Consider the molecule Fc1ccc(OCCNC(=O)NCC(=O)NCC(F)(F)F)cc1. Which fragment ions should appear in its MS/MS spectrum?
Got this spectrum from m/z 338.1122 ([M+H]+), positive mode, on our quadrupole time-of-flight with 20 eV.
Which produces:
101.0711:146  127.0507:170  155.0430:60  156.0824:510  157.0591:23  183.0383:48  213.1039:999  239.0836:139
Collision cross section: 177.4
